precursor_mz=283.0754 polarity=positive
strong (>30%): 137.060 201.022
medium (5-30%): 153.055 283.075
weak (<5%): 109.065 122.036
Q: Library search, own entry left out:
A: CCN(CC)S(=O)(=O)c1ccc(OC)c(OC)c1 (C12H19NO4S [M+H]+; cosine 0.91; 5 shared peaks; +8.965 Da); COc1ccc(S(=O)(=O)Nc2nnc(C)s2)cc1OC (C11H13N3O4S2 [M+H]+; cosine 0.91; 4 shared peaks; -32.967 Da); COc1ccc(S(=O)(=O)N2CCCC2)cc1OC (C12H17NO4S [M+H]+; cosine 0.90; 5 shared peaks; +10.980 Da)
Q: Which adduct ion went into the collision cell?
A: [M+H]+
Q: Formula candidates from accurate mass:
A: C9H15FN2O5S (-1.6 ppm), C12H14N2O4S (+2.5 ppm), C11H16ClFO5 (+3.9 ppm), C16H6N6 (+9.7 ppm); 44 CHNOPSFCl formulas within 10 ppm
Q: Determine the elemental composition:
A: C12H14N2O4S
Q: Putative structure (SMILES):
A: COc1ccc(S(=O)(=O)n2cnc(C)c2)cc1OC
Q: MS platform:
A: Bruker timsTOF Pro 2
Q: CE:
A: 20 eV
Q: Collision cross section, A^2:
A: 163.9
